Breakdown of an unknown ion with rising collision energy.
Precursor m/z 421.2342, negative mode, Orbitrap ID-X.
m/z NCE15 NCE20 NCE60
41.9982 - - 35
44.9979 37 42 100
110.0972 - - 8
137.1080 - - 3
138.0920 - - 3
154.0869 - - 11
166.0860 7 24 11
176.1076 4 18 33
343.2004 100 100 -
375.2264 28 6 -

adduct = [M+HCOO]-
formula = C21H32N2O4
smiles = COC(=O)C(CC(C)C)NC(=O)CCNC(=O)c1ccc(C(C)(C)C)cc1
